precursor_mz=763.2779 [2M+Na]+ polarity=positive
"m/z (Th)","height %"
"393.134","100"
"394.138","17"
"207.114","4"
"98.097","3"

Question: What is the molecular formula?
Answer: C19H19FN4O3
Question: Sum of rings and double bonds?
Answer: 12
Question: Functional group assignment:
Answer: amide, benzene ring, aryl fluoride
Question: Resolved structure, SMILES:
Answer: O=C(Cc1ccon1)N1CCCCCC1c1noc(-c2ccc(F)cc2)n1
Question: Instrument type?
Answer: Bruker timsTOF Pro 2
Question: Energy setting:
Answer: 20/40/60 eV combined
Question: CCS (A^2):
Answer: 262.1
